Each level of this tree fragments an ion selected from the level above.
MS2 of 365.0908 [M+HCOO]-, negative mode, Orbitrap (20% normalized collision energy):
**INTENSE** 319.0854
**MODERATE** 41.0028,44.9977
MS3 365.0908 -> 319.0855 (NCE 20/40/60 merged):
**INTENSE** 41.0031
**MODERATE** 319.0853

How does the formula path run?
C17H18ClN2O5- -(CH2O2)-> C16H16ClN2O3-
- Based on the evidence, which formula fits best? C16H17ClN2O3
- Propose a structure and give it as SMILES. CC1(NC(=O)c2cc(-c3cccc(Cl)c3)no2)CCOCC1
